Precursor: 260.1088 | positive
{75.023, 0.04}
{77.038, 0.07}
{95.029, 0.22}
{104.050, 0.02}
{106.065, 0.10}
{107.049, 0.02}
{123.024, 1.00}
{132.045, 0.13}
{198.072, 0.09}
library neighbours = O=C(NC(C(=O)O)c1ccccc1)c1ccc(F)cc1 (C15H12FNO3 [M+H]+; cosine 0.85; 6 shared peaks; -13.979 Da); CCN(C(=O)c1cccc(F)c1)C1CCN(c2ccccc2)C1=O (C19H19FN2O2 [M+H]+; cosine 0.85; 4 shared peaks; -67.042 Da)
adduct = [M+H]+
candidate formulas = C9H20Cl2FN3 (-1.2 ppm), C15H14FNO2 (+2.6 ppm), C7H18FN3O4S (+5.1 ppm), C18H13NO (+7.0 ppm), C10H14F5NO (+7.6 ppm); 16 CHNOPSFCl formulas within 10 ppm
formula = C15H14FNO2
fragments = 132.045 C8H6NO+; 123.024 C7H4FO+; 95.029 C6H4F+
smiles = COCc1ccc(NC(=O)c2ccccc2F)cc1
instrument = Bruker timsTOF Pro 2
collision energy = 40 eV
ccs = 157.8
